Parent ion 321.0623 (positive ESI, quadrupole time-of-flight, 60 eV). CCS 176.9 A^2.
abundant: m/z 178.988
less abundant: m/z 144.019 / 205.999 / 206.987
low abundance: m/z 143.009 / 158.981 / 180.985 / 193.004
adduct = [M+H]+
neutral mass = 320.0539
formula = C13H12ClF3N2O2
groups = amide, benzene ring, trifluoromethyl, aryl chloride
smiles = CC(=O)N1CC(NC(=O)c2cc(Cl)cc(C(F)(F)F)c2)C1
